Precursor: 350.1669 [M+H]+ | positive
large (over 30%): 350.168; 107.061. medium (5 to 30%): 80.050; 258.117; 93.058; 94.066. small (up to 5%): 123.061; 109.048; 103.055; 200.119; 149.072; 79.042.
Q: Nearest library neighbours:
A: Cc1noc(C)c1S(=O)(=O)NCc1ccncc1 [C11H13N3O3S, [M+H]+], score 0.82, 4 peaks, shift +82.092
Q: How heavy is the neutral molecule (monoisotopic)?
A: 349.1590
Q: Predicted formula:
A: C21H20FN3O
Q: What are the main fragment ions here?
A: 258.117 C15H15FN2O+; 123.061 C8H8F+; 80.050 C5H6N+
Q: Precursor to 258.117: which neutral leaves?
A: C6H6N
Q: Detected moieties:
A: amide; benzene ring; pyridine; aryl fluoride
Q: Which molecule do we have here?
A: 3-(2-fluorophenyl)-N-[(pyridin-3-yl)methyl]-N-[(pyridin-4-yl)methyl]propanamide
Q: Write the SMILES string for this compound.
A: O=C(CCc1ccccc1F)N(Cc1ccncc1)Cc1cccnc1
Q: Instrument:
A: Bruker timsTOF Pro 2
Q: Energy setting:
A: 20/40/60 eV combined
Q: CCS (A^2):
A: 178.9
